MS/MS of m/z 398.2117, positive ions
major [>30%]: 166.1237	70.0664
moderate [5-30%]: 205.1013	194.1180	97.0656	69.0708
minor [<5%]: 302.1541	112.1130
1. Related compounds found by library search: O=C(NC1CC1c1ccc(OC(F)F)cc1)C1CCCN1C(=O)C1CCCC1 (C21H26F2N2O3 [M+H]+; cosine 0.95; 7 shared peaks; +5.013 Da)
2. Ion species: [M+H]+
3. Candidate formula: C19H31N3O4S
4. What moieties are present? amide; sulfonamide; pyrrolidine
5. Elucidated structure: C1CCCC1C(=O)N1CCCC1C(=O)N1CC(S(=O)(=O)NC2CCCC2)C1
6. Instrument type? Bruker timsTOF Pro 2
7. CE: 40 eV
8. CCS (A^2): 198.8
